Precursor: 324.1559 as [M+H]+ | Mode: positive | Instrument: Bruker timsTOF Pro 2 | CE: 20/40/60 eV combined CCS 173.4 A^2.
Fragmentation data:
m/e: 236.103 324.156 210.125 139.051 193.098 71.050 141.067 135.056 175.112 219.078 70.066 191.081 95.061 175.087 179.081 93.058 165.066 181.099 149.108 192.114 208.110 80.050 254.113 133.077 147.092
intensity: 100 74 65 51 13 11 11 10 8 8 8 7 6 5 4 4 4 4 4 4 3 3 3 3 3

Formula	C15H21N3O5
Fragments	236.103 C11H14N3O3+, 210.125 C10H16N3O2+, 139.051 C6H7N2O2+
Smiles	Cn1nc(C2CCCN(C(=O)OC3CCOC3)C2)cc1C(=O)O
Name	1-methyl-3-{1-[(oxolan-3-yloxy)carbonyl]piperidin-3-yl}-1H-pyrazole-5-carboxylic acid
